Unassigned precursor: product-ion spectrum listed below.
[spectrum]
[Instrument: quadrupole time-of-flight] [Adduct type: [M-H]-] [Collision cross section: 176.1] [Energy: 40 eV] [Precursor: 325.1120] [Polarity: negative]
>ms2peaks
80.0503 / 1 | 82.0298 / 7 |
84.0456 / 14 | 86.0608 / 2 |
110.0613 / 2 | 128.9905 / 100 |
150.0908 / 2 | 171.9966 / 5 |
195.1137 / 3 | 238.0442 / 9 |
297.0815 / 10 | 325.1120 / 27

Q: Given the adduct [M-H]-, what is the neutral mass? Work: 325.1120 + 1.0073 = 326.1193 Da.
Of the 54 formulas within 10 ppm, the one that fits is C16H20ClFN2O2 (-1.4 ppm, RDBE 7).
Sub-formulas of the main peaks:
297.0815 C14H15ClFN2O2-, loss of ethylene (C2H4)
238.0442 C12H10ClFNO-, loss of C4H9NO
128.9905 C6H3ClF-, loss of C10H16N2O2
84.0456 C4H6NO-, loss of C12H13ClFNO
82.0298 C4H4NO-, loss of C12H15ClFNO
Structure: C1CN(C2CCCC2NC(=O)c2ccc(F)c(Cl)c2)CC1O (C16H20ClFN2O2).
